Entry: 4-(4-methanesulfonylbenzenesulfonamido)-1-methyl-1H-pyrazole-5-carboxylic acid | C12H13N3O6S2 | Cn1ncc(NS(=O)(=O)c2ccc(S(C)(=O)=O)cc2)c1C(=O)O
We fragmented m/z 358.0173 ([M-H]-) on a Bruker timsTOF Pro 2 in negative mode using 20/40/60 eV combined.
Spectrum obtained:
# Big peaks, > 30 %
250.066 314.028
# Mid-size peaks, 5–30 %
118.029 139.994 155.017 171.012 171.080 187.075 235.042 358.017
# Small peaks, ≤ 5 %
102.035 143.061 159.056 165.996 172.051 181.020 193.008 207.023 218.979 223.055
